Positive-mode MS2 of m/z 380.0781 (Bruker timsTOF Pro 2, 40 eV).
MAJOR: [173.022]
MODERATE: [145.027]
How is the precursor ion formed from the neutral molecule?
[M+H]+
What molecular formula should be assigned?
C15H16F3NO5S
Ring/double-bond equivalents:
7
Molecular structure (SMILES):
COC(=O)C1(NC(=O)c2ccc(C(F)(F)F)cc2)CCS(=O)(=O)CC1
